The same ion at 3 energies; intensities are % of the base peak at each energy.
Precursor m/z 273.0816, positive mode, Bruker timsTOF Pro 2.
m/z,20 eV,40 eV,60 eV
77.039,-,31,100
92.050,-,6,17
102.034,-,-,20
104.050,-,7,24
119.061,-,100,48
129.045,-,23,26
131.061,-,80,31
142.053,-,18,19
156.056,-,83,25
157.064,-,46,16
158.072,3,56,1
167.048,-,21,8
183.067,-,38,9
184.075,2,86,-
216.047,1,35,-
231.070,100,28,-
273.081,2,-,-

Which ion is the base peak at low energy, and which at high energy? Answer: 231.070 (C11H11N4S+) and 77.039 (C6H5+), respectively.
Q: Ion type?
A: [M+H]+
Q: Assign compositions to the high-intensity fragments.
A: 231.070 C11H11N4S+, 183.067 C10H7N4+, 77.039 C6H5+
Q: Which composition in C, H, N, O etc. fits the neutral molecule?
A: C13H12N4OS
Q: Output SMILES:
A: C(C)(=O)Nc1c(C#N)c(SC)nn1-c1ccccc1
